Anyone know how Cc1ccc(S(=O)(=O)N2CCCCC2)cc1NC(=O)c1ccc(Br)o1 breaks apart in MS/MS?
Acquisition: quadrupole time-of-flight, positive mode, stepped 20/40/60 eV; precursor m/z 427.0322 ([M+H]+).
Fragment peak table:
84.0817 301 C5H10N+
171.0685 124
172.9239 115 C5H2BrO2+
199.0643 115 C12H9NO2+
221.9914 65 C10H9BrN+
277.9824 345 C12H9BrNO2+
427.0329 999 C17H20BrN2O4S+
CCS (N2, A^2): 188.9
